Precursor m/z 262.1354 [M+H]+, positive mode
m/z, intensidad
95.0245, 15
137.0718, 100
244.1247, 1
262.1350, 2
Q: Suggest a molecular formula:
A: C14H16FN3O
Q: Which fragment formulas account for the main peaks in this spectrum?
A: 137.0718 C7H9N2O+, 95.0245 C4H3N2O+
Q: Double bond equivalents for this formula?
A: 8
Q: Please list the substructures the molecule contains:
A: amide, benzene ring, pyrazole, aryl fluoride
Q: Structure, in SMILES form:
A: Cc1ccc(NC(=O)c2ccn(C(C)C)n2)c(F)c1
Q: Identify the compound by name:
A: N-(2-fluoro-4-methylphenyl)-1-(propan-2-yl)-1H-pyrazole-3-carboxamide
Q: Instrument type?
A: Bruker timsTOF Pro 2
Q: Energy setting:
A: 20 eV
Q: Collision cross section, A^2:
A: 160.5
